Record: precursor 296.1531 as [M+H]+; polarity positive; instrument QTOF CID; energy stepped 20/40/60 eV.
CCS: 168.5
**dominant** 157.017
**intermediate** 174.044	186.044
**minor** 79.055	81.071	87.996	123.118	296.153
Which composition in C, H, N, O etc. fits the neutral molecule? C15H22ClN3O
What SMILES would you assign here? Cc1c(Cl)c(C(=O)N2CC3(CCC3)C2C(C)C)nn1C
